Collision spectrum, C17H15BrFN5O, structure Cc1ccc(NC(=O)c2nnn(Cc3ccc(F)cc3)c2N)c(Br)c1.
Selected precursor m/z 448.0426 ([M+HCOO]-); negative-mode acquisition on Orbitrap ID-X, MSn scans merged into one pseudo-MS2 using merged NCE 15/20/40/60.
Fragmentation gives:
44.9978/5; 65.9978/15; 78.9182/51 <Br->; 149.0517/12; 189.0465/7 <C10H6FN2O->; 191.0736/29 <C9H8FN4->; 223.9711/6; 402.0370/100 <C17H14BrFN5O->
